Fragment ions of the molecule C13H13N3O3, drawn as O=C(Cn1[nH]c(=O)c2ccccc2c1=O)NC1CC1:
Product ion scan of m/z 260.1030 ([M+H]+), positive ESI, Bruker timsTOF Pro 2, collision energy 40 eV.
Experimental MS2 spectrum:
98.061 39
102.033 50
104.049 37
129.033 38
130.030 999
148.041 47
175.050 128
Collision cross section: 156.4
